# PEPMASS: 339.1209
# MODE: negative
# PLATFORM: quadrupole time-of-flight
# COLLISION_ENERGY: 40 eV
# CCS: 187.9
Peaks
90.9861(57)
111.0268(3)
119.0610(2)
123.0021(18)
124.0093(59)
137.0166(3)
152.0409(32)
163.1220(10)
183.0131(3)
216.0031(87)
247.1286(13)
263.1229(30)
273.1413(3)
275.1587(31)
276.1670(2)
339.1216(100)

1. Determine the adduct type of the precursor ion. [M-H]-
2. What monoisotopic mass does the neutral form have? 340.1279
3. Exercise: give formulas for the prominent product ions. 275.1587 C16H23N2S-, 273.1413 C16H21N2S-, 247.1286 C14H19N2S-, 216.0031 C7H8N2O2S2-, 152.0409 C7H8N2S-, 124.0093 C5H4N2S-, 123.0021 C5H3N2S-, 90.9861 C2H3O2S-
4. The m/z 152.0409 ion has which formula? C7H8N2S-
5. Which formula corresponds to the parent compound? C16H24N2O2S2
6. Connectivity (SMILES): O=S1(=O)CCC(c2csc(NCC3CC4CCC3CC4)n2)C1
7. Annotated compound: 3-{2-[({bicyclo[2.2.2]octan-2-yl}methyl)amino]-1,3-thiazol-4-yl}-1lambda6-thiolane-1,1-dione
